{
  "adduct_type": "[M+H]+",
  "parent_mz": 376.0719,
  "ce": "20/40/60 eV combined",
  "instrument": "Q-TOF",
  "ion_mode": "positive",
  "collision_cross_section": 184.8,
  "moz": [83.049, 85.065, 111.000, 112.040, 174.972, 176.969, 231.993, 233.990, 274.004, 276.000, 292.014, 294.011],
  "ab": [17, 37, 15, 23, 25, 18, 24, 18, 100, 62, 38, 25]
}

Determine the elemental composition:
C16H19Cl2NO5
Assigned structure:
C(=O)(COc1cc(Cl)ccc1Cl)N(CCC(=O)O)C1CCOCC1
